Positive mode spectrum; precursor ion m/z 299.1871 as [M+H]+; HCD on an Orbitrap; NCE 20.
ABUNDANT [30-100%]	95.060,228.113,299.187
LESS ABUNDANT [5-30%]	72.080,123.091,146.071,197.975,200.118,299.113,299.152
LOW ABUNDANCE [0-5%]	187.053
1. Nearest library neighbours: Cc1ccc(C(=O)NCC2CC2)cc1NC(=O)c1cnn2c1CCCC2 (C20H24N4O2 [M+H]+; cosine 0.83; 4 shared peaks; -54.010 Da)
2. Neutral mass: 298.1794
3. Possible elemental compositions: C17H22N4O (+1.6 ppm), C13H27FO6 (+2.2 ppm), C15H27N2O2P (-4.0 ppm); 8 CHNOPSFCl formulas within 5 ppm
4. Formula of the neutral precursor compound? C17H22N4O
5. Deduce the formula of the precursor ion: C17H23N4O+
6. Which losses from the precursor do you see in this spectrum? C4H9N (pyrrolidine) to 228.113
7. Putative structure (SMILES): Cc1ccc(C#N)c(N2CCC(C(=O)N3CCCC3)CC2)n1
